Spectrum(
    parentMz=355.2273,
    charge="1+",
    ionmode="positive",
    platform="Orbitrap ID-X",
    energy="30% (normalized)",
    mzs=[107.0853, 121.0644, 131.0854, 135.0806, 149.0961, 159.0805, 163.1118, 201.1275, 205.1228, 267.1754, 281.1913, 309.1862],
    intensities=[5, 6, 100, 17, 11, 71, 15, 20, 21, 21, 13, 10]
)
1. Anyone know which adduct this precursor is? [M+H]+
2. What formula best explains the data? C23H30O3
3. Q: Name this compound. etretinate
4. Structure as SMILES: CCOC(=O)C=C(C)C=CC=C(C)C=Cc1c(C)cc(OC)c(C)c1C
